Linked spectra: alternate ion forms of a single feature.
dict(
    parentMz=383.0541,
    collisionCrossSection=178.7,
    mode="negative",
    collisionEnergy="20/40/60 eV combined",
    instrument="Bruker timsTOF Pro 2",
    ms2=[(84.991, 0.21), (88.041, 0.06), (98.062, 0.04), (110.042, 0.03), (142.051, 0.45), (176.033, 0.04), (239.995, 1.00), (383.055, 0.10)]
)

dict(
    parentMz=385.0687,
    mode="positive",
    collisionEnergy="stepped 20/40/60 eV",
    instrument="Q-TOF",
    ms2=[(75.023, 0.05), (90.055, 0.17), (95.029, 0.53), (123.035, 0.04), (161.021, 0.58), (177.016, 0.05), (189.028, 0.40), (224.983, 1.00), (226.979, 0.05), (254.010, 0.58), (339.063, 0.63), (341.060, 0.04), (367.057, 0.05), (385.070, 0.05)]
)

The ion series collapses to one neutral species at 384.0614 from 383.0541 as [M-H]-, 384.0614 from 385.0687 as [M+H]+.
1. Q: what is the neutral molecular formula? C13H15F3N2O6S
2. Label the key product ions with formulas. from the [M+H]+ precursor, 367.057 C13H14F3N2O5S+; 339.063 C12H14F3N2O4S+; 161.021 C7H4F3O+; 90.055 C3H8NO2+; 75.023 C6H3+
3. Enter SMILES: CC(NC(=O)CCNS(=O)(=O)c1ccc(OC(F)(F)F)cc1)C(=O)O
4. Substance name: (2S)-2-{3-[4-(trifluoromethoxy)benzenesulfonamido]propanamido}propanoic acid
